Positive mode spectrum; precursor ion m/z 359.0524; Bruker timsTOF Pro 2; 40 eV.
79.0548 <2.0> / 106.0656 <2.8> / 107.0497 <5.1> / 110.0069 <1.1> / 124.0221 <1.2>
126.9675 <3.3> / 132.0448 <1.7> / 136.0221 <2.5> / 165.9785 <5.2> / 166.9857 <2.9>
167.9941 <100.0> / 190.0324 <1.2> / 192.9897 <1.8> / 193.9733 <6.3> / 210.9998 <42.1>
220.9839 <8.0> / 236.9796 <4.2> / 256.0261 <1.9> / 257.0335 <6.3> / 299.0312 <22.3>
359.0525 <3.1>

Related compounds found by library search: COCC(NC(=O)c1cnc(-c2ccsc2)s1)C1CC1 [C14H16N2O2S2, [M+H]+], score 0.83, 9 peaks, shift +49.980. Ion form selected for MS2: [M+H]+. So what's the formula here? C17H14N2O3S2. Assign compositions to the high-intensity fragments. 299.0312 C15H11N2OS2+, 220.9839 C9H5N2OS2+, 210.9998 C8H7N2OS2+, 193.9733 C8H4NOS2+, 167.9941 C7H6NS2+. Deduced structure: O=C(O)CC(NC(=O)c1cnc(-c2ccsc2)s1)c1ccccc1.
